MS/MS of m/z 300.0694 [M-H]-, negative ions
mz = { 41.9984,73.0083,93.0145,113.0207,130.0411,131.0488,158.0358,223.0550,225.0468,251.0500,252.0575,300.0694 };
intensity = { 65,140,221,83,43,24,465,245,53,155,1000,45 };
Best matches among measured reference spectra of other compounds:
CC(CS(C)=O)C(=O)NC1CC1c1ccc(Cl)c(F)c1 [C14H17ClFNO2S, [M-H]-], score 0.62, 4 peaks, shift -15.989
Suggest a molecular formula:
C14H9F2N5O
Formula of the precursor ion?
C14H8F2N5O-
To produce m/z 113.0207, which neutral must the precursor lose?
C8H5N5O
Give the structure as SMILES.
c1cc(NC(=O)c2ccc(F)cc2F)ccc1-n1cnnn1
Instrument:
Orbitrap ID-X, MSn scans merged into one pseudo-MS2
Collision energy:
merged NCE 20/30/40/60
